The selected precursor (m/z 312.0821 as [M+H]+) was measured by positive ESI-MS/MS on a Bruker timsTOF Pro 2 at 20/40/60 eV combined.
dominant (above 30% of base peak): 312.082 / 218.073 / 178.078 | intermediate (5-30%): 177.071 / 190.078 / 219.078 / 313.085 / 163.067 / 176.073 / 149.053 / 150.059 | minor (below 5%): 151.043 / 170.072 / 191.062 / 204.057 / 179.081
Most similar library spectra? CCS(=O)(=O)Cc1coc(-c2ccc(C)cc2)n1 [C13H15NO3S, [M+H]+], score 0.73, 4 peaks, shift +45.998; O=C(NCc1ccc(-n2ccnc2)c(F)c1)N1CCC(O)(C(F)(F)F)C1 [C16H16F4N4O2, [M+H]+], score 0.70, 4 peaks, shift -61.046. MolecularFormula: C13H14FN3O3S. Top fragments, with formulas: 218.073 C11H9FN3O+, 190.078 C10H9FN3+, 178.078 C9H9FN3+. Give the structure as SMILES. CCS(=O)(=O)CC(=O)Nc1ccc(-n2cccn2)c(F)c1.
